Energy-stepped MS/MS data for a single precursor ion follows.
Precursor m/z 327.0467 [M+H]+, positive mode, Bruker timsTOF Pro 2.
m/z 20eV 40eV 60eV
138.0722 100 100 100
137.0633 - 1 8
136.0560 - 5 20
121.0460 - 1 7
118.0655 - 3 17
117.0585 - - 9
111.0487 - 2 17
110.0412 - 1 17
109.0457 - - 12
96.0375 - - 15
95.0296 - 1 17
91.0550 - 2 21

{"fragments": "138.0722 C8H9FN+, 136.0560 C8H7FN+, 118.0655 C8H8N+, 111.0487 C6H6FN+, 110.0412 C6H5FN+, 109.0457 C7H6F+, 96.0375 C6H5F+, 95.0296 C6H4F+", "formula": "C15H13Cl2FN2O", "smiles": "CC(Nc1ccc(F)cc1)C(=O)Nc1ccc(Cl)cc1Cl", "name": "N-(2,4-dichlorophenyl)-2-[(4-fluorophenyl)amino]propanamide"}
